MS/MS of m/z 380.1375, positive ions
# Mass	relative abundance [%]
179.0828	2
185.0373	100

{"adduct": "[M+H]+", "candidate_formulas": "C18H22ClN3O4 (+0.9 ppm), C20H13N9 (+2.2 ppm), C14H26ClF3NO3P (+3.0 ppm), C9H18F5N9S (-6.3 ppm); 116 CHNOPSFCl formulas within 10 ppm", "formula": "C18H22ClN3O4", "precursor_ion": "C18H23ClN3O4+", "rdbe": "9", "groups": "amide, methoxy, benzene ring, pyrazole, aryl chloride", "smiles": "COc1cc(CNC(=O)c2n[nH]c3c2CC(C)OC3C)cc(Cl)c1OC", "instrument": "Bruker timsTOF Pro 2", "collision_energy": "20 eV", "ccs": "193.4"}
